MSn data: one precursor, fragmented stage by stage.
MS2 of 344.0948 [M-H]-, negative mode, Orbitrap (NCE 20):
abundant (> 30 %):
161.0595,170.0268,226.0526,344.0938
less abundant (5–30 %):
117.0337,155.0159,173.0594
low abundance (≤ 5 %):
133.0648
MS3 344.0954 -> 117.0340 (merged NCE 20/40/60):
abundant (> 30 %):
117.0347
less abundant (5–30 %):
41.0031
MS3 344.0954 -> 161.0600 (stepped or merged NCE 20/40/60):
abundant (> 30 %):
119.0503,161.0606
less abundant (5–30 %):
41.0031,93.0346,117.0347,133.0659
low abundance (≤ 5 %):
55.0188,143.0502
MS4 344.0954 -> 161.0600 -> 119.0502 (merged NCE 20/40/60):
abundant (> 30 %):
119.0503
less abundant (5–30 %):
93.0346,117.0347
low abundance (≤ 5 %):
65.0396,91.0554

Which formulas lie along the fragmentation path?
C18H18NO4S- -(C10H13NO3S)-> C8H5O-
C18H18NO4S- -(C8H9NO2S)-> C10H9O2- -(C2H2O)-> C8H7O-
1. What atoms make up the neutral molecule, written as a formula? C18H19NO4S
2. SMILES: Cc1cccc(S(=O)(=O)NCCC(O)c2cc3ccccc3o2)c1
